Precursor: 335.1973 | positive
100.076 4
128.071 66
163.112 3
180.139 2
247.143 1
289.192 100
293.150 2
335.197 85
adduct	[M+H]+
formula	C18H26N2O4
smiles	CC(C)Oc1ccc(CCNC(=O)CN2CCCC2C(=O)O)cc1
instrument	Bruker timsTOF Pro 2
collision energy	20 eV
ccs	176.4
